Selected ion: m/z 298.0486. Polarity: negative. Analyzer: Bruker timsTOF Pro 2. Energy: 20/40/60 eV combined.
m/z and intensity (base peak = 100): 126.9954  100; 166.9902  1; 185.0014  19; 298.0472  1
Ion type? [M-H]-
Calc. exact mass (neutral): 299.0561
Give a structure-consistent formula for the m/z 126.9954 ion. C6H4ClO-
Anyone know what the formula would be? C13H14ClNO5
Number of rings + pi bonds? 7
Molecular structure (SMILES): O=C(O)C1COCCN1C(=O)COc1ccccc1Cl
Identify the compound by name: 4-[2-(2-chlorophenoxy)acetyl]morpholine-3-carboxylic acid
